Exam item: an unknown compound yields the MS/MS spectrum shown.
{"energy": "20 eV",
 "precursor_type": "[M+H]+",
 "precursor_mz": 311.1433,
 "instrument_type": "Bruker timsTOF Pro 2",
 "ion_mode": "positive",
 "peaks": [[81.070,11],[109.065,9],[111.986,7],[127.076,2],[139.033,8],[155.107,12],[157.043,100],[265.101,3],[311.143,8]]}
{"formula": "C15H22N2O3S", "smiles": "C1(C(=O)OCC)CCC(N(CC)C(=O)c2cscn2)CC1"}
